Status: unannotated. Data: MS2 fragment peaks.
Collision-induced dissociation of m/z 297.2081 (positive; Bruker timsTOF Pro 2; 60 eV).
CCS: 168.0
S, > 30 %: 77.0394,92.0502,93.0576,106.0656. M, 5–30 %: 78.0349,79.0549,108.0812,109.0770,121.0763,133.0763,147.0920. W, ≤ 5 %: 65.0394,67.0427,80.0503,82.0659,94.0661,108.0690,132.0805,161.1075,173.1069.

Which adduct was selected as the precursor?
[M+H]+
Which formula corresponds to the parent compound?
C18H24N4
Structure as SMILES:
Cc1ccnc(NCC2CCN(Cc3cccnc3C)C2)c1
What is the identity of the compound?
4-methyl-N-({1-[(2-methylpyridin-3-yl)methyl]pyrrolidin-3-yl}methyl)pyridin-2-amine
